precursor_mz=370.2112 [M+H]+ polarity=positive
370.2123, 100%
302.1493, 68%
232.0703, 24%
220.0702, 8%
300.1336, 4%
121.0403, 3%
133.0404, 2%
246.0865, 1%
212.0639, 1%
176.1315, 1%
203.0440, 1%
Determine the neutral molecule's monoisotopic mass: 369.2028. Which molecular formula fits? C19H26F3N3O. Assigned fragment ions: 302.1493 C14H19F3N3O+, 300.1336 C14H17F3N3O+, 232.0703 C9H9F3N3O+. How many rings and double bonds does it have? 7. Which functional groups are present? amide, pyridine, trifluoromethyl. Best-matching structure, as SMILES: CC(C1CC1)N(CC(F)(F)F)C(=O)c1ccc(N2CCCCCC2)nc1. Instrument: Bruker timsTOF Pro 2. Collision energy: 20/40/60 eV combined. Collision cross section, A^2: 190.8.
